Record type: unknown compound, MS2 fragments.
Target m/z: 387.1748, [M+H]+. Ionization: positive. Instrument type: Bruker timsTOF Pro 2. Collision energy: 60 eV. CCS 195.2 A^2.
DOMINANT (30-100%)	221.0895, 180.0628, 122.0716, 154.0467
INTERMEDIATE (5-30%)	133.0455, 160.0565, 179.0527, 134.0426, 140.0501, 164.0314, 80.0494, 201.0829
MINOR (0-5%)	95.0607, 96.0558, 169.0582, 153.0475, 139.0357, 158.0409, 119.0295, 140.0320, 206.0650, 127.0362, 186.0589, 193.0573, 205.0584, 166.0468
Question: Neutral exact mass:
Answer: 386.1667
Question: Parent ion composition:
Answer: C19H21F2N6O+
Question: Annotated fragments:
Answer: 221.0895 C12H11F2N2+, 122.0716 C6H8N3+, 96.0558 C4H6N3+, 95.0607 C5H7N2+, 80.0494 C5H6N+
Question: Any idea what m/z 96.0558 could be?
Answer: C4H6N3+
Question: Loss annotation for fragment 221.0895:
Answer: C7H10N4O
Question: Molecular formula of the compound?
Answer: C19H20F2N6O
Question: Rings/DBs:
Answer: 12
Question: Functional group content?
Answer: amide, benzene ring, pyrazole, pyrimidine, aryl fluoride
Question: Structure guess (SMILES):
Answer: Cc1nn(-c2ccc(F)cc2F)c(C)c1CC(=O)NCCNc1ncccn1
